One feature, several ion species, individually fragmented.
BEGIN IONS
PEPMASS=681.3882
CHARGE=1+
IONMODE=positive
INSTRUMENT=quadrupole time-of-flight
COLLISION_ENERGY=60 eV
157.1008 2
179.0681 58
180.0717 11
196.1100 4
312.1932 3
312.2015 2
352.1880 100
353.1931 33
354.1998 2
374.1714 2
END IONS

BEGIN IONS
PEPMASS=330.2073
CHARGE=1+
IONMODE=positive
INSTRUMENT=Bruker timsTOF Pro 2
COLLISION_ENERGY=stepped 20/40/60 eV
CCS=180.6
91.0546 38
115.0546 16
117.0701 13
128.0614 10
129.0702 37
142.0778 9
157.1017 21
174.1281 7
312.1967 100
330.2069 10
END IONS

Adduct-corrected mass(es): 329.1995 from 681.3882 as [2M+Na]+; 329.2000 from 330.2073 as [M+H]+.
Formula	C20H27NO3
Fragments	from the [M+H]+ precursor, 312.1967 C20H26NO2+; 157.1017 C12H13+; 129.0702 C10H9+; 115.0546 C9H7+; 91.0546 C7H7+
Smiles	C12CN(C(=O)C(CC(=O)O)CC(C)C)CC1CC2c1ccccc1
Name	rac-5-methyl-3-[(1R,5S,6R)-6-phenyl-3-azabicyclo[3.2.0]heptane-3-carbonyl]hexanoic acid
